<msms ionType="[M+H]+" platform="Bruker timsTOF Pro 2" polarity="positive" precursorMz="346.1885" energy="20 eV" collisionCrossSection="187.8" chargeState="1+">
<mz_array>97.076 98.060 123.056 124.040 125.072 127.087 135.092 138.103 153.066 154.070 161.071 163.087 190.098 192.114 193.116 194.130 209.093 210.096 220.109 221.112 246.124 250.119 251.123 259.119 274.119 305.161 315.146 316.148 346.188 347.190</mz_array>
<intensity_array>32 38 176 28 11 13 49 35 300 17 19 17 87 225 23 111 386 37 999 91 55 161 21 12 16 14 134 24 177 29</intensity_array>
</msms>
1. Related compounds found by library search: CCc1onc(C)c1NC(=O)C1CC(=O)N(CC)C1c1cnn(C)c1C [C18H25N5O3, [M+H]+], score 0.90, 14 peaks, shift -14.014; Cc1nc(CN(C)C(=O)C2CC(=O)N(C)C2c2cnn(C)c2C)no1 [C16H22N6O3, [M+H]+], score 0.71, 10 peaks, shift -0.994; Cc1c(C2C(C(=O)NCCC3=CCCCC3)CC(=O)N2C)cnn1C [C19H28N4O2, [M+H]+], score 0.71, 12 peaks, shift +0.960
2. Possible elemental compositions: C16H31Cl2F2N (+3.1 ppm), C17H23N5O3 (+3.3 ppm), C13H28FNO8 (+3.8 ppm), C11H24N9O2P (+6.3 ppm), C12H21F2N9O (-7.2 ppm); 37 CHNOPSFCl formulas within 10 ppm
3. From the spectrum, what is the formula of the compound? C17H23N5O3
4. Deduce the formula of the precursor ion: C17H24N5O3+
5. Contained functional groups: amide; lactam; pyrazole
6. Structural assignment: CCc1onc(C)c1NC(=O)C1CC(=O)N(C)C1c1cnn(C)c1C
